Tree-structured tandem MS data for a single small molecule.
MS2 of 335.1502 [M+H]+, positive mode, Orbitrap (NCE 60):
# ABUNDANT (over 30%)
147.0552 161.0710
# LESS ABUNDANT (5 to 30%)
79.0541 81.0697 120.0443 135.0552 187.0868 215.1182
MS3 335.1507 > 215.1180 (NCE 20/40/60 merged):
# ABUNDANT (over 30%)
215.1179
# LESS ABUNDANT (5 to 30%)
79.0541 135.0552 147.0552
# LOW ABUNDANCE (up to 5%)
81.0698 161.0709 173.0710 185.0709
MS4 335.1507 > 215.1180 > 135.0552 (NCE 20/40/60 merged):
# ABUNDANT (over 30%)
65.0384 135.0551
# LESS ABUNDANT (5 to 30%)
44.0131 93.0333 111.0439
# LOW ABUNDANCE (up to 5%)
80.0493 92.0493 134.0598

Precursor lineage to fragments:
C19H19N4O2+ -(C6H4N2O)-> C13H15N2O+ -(C6H8)-> C7H7N2O+
Neutral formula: C19H18N4O2. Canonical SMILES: N#Cc1ccnc(OCC2CCN(c3nc4ccccc4o3)CC2)c1. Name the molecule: 2-{[1-(1,3-benzoxazol-2-yl)piperidin-4-yl]methoxy}pyridine-4-carbonitrile.
